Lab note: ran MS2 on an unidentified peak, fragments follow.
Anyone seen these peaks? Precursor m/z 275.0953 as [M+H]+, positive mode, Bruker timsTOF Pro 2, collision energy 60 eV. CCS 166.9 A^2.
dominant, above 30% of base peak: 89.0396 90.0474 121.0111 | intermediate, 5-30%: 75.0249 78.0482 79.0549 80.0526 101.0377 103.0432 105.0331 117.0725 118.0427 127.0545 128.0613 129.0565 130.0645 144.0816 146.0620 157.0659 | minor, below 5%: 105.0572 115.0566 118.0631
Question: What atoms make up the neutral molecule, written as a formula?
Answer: C13H14N4OS
Question: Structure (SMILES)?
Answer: O=C(NC1CC1)c1ccc(CSc2nnc[nH]2)cc1
